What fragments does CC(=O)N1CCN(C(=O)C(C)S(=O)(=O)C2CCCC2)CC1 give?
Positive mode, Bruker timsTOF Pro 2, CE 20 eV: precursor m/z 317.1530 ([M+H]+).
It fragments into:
tall (>30%): 129.1032; 275.1428; 317.1535. medium (5-30%): 143.1189; 185.1292. short (<5%): 87.0923.
Collision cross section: 167.1
